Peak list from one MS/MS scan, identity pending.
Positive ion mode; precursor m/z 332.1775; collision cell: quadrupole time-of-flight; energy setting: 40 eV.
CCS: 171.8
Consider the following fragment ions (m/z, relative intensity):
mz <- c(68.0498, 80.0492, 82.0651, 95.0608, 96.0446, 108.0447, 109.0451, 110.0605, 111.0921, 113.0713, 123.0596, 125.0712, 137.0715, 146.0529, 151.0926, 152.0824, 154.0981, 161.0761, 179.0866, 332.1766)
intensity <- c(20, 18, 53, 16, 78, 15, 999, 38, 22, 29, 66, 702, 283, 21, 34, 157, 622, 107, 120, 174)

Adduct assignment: [M+H]+
What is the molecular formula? C18H22FN3O2
Q: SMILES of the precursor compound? CC(CC(=O)N1CCc2c(O)nn(C)c2C1)Cc1cccc(F)c1
